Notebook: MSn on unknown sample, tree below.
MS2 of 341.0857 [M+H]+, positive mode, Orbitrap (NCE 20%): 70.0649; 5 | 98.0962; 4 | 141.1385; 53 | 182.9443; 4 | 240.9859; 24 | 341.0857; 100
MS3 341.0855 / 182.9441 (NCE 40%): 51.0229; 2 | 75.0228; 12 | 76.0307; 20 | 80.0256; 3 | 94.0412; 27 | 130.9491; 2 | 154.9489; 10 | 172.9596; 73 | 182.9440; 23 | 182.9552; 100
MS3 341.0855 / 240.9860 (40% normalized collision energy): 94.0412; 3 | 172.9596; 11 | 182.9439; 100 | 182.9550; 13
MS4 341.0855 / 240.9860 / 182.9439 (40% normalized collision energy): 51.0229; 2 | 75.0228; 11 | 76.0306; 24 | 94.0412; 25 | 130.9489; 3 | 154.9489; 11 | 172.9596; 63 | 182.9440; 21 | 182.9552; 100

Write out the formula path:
C15H22BrN2O2+, minus C8H18N2O gives C7H4BrO+
C15H22BrN2O2+, minus C5H12N2 gives C10H10BrO2+, minus C3H6O gives C7H4BrO+
formula	C15H21BrN2O2
smiles	CC(CN1CCN(C)CC1)OC(=O)c1cccc(Br)c1
